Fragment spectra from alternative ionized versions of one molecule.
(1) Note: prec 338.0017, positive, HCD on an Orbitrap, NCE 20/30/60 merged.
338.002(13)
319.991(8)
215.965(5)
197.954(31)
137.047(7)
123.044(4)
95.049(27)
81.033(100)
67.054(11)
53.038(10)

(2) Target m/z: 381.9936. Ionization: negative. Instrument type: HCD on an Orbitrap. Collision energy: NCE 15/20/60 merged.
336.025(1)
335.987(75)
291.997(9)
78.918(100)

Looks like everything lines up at 336.9944 from 338.0017 as [M+H]+; 336.9954 from 381.9936 as [M+HCOO]- neutral.
FORMULA: C14H12BrNO4
FRAGMENTS: from the [M+HCOO]- precursor, 335.987 C14H11BrNO4-; 291.997 C13H11BrNO2-; 78.918 Br-
SMILES: O=C(CCc1ccco1)Nc1cc(Br)cc(C(=O)O)c1
